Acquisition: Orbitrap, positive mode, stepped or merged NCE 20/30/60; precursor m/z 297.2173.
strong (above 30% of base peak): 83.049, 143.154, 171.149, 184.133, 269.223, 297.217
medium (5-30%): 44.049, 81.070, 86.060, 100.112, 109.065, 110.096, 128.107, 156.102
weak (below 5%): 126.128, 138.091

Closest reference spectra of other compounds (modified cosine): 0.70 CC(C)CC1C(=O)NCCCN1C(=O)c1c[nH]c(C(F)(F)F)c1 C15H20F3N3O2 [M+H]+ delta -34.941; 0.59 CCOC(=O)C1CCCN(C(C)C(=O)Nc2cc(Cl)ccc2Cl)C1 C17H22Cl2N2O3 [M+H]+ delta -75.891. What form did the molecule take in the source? [M+H]+. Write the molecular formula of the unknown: C16H28N2O3. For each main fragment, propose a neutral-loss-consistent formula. 269.223 C15H29N2O2+; 184.133 C10H18NO2+; 171.149 C9H19N2O+; 156.102 C8H14NO2+; 143.154 C8H19N2+; 128.107 C7H14NO+; 83.049 C5H7O+; 44.049 C2H6N+. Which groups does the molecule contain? amide; lactam. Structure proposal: CC(C)CC1C(=O)NCCCN1C(=O)CCC1CCOC1.
